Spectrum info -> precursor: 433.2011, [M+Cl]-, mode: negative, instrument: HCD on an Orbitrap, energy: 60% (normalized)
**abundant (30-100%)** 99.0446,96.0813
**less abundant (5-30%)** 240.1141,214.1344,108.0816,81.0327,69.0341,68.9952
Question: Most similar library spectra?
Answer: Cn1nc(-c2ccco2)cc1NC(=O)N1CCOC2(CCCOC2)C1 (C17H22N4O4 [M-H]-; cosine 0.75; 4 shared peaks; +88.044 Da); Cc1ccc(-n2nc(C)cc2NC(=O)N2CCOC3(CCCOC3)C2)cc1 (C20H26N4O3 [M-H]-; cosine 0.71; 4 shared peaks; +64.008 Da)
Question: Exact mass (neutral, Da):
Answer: 398.2318
Question: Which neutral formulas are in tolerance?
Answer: C22H30N4O3 (-0.2 ppm), C18H35FO8 (+0.3 ppm), C22H38O2S2 (+0.9 ppm); 30 CHNOPSFCl formulas within 5 ppm
Question: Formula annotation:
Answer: C22H30N4O3
Question: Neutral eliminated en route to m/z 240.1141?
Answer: C8H16ClNO2
Question: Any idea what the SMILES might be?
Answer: CC(C)c1ccc(Cn2nccc2NC(=O)N2CCOC3(CCCOC3)C2)cc1
